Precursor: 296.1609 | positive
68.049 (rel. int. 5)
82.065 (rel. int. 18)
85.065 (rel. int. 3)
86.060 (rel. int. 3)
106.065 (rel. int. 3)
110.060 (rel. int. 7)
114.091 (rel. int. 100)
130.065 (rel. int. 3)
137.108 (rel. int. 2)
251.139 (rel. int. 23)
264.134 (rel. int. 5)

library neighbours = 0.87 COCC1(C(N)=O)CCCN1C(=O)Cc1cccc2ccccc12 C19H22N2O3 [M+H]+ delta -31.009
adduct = [M+H]+
neutral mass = 295.1532
formula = C14H21N3O4
fragments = 251.139 C13H19N2O3+, 114.091 C6H12NO+, 82.065 C5H8N+
neutral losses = CH3NO (formamide (or NH3 + CO)) to 251.139
groups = amide; methoxy; pyrrolidine
smiles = COCC1(C(N)=O)CCCN1C(=O)Cc1c(C)noc1C
instrument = Bruker timsTOF Pro 2
collision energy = 20/40/60 eV combined
ccs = 166.4
